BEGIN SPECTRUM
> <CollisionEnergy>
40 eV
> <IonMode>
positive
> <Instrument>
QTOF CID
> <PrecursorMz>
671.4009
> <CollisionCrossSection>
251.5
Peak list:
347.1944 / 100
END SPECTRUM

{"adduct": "[2M+Na]+", "neutral_mass": "324.2049", "formula": "C17H28N2O4", "fragments": "347.1944 C17H28N2NaO4+"}
